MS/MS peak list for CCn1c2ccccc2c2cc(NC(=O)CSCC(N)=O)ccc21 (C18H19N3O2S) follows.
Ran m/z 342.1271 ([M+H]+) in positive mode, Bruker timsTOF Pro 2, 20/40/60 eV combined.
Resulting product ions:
(104.0165 : 6); (167.0730 : 7); (179.0731 : 4); (180.0812 : 4); (182.0847 : 15); (194.0866 : 14); (195.0921 : 16); (210.1148 : 7); (211.1238 : 31); (222.0792 : 7); (223.1240 : 100); (249.1030 : 5); (255.0951 : 10); (297.1064 : 78); (325.1011 : 34); (342.1278 : 8)
CCS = 260.0
